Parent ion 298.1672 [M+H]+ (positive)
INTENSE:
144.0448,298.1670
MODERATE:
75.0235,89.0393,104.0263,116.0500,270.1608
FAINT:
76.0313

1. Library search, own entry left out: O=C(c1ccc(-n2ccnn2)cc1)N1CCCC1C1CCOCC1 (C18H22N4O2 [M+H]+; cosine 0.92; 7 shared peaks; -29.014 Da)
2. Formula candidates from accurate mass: C13H20FN5O2 (-0.6 ppm), C16H19N5O (+3.2 ppm), C11H25FN3O3P (-6.2 ppm), C12H25ClFN3O2 (-6.8 ppm); 19 CHNOPSFCl formulas within 10 ppm
3. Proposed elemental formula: C16H19N5O
4. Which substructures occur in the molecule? amide, secondary amine, benzene ring, piperidine, pyrrolidine
5. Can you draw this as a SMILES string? O=C(c1ccc(-n2ccnn2)cc1)N1CCCC2CNCC21
6. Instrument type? Bruker timsTOF Pro 2
7. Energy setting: 20/40/60 eV combined
8. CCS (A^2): 176.7
